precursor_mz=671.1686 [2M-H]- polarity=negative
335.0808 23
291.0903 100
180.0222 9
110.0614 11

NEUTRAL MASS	336.0877
FORMULA	C16H17ClN2O4
GROUPS	carboxylic acid, amide, benzene ring, piperazine, aryl chloride
SMILES	O=C(c1ccc(Cl)cc1)N1CCN(C(=O)C2(C(=O)O)CC2)CC1
INSTRUMENT	Bruker timsTOF Pro 2
COLLISION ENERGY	40 eV
CCS	248.3
